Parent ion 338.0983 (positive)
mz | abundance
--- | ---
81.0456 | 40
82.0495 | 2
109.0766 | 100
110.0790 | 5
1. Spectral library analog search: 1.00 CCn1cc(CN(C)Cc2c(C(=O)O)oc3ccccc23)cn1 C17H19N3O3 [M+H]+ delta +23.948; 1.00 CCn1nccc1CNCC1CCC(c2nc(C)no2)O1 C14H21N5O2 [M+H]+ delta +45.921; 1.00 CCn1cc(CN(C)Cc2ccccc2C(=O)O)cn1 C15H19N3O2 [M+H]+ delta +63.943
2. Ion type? [M+H]+
3. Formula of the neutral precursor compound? C14H20BrN5
4. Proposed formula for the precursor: C14H21BrN5+
5. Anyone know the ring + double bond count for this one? 7
6. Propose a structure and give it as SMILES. n1cc(CN2CCC(n3cc(Br)cn3)CC2)cn1CC
7. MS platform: Bruker timsTOF Pro 2
8. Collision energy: 40 eV
9. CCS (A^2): 172.9
